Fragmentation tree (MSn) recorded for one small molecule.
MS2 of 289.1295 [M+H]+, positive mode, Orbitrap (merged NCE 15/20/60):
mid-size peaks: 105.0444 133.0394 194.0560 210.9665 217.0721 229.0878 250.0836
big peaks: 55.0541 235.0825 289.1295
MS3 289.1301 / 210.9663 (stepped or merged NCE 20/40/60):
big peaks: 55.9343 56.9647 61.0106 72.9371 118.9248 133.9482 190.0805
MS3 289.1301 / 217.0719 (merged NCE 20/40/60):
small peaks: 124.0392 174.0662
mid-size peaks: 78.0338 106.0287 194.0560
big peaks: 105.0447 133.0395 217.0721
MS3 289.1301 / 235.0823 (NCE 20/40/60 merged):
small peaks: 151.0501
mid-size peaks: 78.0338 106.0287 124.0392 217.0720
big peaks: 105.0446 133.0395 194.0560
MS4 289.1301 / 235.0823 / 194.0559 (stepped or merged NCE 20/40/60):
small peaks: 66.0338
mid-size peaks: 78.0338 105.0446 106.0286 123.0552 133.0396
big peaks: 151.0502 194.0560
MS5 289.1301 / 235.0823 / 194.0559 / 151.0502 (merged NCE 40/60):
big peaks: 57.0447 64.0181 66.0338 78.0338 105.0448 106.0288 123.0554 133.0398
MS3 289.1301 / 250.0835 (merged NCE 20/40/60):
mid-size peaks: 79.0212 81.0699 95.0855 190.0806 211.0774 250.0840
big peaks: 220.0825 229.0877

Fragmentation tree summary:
C14H17N4O3+, minus C4H8O gives C10H9N4O2+
C14H17N4O3+, minus C4H6 gives C10H11N4O3+, minus C2H3N gives C8H8N3O3+, minus CHNO gives C7H7N2O2+
C14H17N4O3+, minus H7O2 gives C14H10N4O+
MolecularFormula: C14H16N4O3
Annotated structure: CN(CC1CC1)C(=O)c1ccc2c(=O)[nH]c(=O)n(C)c2n1
